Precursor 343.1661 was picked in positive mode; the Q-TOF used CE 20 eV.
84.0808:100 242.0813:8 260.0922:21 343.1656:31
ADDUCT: [M+H]+
CANDIDATE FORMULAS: C19H22N2O4 (+2.5 ppm), C14H23ClN6O2 (+5.0 ppm), C19H22F4O (-5.4 ppm), C16H26N2O4S (-7.3 ppm); 56 CHNOPSFCl formulas within 10 ppm
FORMULA: C19H22N2O4
FRAGMENTS: 260.0922 C14H14NO4+; 242.0813 C14H12NO3+; 84.0808 C5H10N+
DIAGNOSTIC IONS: 84.0808 = tetrahydropyridinium (piperidine type)
SMILES: CCc1ccc(C(=O)Nc2cccc(C(=O)OC3CCNCC3)c2)o1
